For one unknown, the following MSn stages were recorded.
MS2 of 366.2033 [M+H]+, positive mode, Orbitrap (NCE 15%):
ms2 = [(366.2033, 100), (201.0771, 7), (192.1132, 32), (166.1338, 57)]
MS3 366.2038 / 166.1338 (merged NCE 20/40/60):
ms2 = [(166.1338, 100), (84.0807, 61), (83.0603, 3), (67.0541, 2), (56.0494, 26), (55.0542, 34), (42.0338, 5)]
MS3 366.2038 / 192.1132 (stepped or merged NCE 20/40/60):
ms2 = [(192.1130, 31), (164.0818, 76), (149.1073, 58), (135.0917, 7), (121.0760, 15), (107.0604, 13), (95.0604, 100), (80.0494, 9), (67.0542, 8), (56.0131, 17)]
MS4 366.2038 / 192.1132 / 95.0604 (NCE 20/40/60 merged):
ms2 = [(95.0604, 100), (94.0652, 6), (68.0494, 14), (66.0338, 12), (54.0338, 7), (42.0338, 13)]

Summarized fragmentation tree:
C19H24N7O+, minus C10H8N4O gives C9H16N3+
C19H24N7O+, minus C9H10N4 gives C10H14N3O+, minus C5H7NO gives C5H7N2+
Which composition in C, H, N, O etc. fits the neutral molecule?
C19H23N7O
Deduced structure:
Cc1[nH]ncc1C1CCN(C(=O)Nc2cccc(-c3ncn(C)n3)c2)CC1
